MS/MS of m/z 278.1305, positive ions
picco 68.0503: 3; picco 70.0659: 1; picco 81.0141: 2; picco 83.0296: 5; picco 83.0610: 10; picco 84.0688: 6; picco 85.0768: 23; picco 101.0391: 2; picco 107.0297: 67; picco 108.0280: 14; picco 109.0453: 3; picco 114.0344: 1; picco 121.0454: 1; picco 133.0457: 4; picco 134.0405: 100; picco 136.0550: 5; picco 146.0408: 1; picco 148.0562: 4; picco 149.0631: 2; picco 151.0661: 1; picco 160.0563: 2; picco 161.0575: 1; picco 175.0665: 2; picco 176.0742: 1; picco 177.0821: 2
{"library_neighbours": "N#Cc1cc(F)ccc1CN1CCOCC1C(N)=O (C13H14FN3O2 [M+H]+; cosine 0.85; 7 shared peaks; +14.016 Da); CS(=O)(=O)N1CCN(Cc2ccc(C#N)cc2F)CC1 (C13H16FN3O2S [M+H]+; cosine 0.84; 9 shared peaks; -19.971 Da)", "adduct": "[M+H]+", "candidate_formulas": "C15H20NO2P (+0.2 ppm), C14H16FN3O2 (+2.1 ppm), C11H20ClF4N (+4.3 ppm), C13H21ClFNO2 (-4.6 ppm), C17H15N3O (+6.2 ppm); 17 CHNOPSFCl formulas within 10 ppm", "formula": "C14H16FN3O2", "fragments": "148.0562 C9H7FN+; 136.0550 C8H7FN+; 134.0405 C8H5FN+; 133.0457 C9H6F+; 107.0297 C7H4F+; 85.0768 C4H9N2+; 84.0688 C4H8N2+; 83.0610 C4H7N2+", "rdbe": "8", "smiles": "c1(F)ccc(C#N)c(CN2CCN(C(=O)CO)CC2)c1", "name": "4-fluoro-2-{[4-(2-hydroxyacetyl)piperazin-1-yl]methyl}benzonitrile", "instrument": "Bruker timsTOF Pro 2", "collision_energy": "60 eV", "ccs": "163.8"}
